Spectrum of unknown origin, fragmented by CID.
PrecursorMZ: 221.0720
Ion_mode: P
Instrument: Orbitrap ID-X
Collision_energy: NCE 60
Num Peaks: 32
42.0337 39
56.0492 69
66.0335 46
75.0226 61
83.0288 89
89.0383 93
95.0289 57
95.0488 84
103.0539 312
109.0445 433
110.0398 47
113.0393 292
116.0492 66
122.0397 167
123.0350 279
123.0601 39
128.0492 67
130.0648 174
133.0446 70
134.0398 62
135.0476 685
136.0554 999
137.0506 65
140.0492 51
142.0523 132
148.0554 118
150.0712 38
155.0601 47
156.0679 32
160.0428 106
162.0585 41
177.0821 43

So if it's [M+H]+, the molecule itself is 221.0720 - 1.0073 = 220.0647 Da.
How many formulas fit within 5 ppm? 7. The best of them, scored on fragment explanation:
C11H9FN2O2 -0.4 ppm, 100%
C12H13O2P -2.7 ppm, 13%
C6H10ClFN6 +3.5 ppm, 27%
C14H8N2O +4.8 ppm, 26%
Peak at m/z 109.0445: consistent with C7H6F+ from C11H9FN2O2, impossible for C6H10ClFN6.
Best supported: C11H9FN2O2, mass error -0.4 ppm, RDBE 8.
Proposed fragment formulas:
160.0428 C9H5FN2+, loss of C2H5O2
142.0523 C9H6N2+, loss of C2H4FO2
109.0445 C7H6F+, loss of C4H4N2O2; fluorobenzyl
95.0289 C6H4F+, loss of C5H6N2O2
75.0226 C6H3+, loss of C5H7FN2O2
Assign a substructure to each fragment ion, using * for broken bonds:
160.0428 *c1cnn(-c2ccccc2F)c1*
95.0289 *c1ccccc1F
75.0226 *c1ccccc1*
Spectrum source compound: Cc1c(C(=O)O)cnn1-c1ccccc1F, C11H9FN2O2.
